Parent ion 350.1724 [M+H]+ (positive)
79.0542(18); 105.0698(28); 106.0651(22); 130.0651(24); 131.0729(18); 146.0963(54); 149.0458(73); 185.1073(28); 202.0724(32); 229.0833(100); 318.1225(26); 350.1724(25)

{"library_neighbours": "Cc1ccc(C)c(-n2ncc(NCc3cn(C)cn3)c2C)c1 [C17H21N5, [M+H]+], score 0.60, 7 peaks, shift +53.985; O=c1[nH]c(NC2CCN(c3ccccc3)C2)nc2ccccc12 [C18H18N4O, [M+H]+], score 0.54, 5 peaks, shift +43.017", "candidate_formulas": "C18H19N7O (0.0 ppm), C16H28ClNO5 (-1.4 ppm), C9H25ClFN7O4 (+3.1 ppm); 24 CHNOPSFCl formulas within 5 ppm", "formula": "C18H19N7O", "fragments": "318.1225 C17H14N6O+; 229.0833 C10H9N6O+; 185.1073 C12H13N2+; 149.0458 C6H5N4O+; 105.0698 C8H9+", "smiles": "Cc1ccc(C)c(-n2ncc(Nc3nc4c(cnn4C)c(=O)[nH]3)c2C)c1", "instrument": "Orbitrap ID-X, MSn scans merged into one pseudo-MS2", "collision_energy": "NCE 20/40/45/60 merged"}
